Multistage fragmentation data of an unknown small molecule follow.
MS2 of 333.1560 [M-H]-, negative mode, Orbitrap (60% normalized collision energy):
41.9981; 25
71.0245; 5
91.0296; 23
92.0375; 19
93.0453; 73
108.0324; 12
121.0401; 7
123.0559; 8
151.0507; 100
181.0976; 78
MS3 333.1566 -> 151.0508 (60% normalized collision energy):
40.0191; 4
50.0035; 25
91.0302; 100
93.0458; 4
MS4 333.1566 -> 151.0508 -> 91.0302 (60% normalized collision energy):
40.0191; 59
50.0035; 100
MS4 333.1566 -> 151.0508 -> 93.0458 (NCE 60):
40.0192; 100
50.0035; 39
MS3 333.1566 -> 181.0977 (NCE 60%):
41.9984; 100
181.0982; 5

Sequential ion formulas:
C16H21N4O4- -(C9H14N2O2)-> C7H7N2O2- -(C2H4O2)-> C5H3N2-
C16H21N4O4- -(C9H14N2O2)-> C7H7N2O2- -(C2H2O2)-> C5H5N2-
C16H21N4O4- -(C7H8N2O2)-> C9H13N2O2-
Proposed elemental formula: C16H22N4O4
What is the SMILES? COC(=O)c1cccc(NC(=O)CNC2(C(N)=O)CCCCC2)n1
Identify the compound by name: methyl 6-{2-[(1-carbamoylcyclohexyl)amino]acetamido}pyridine-2-carboxylate
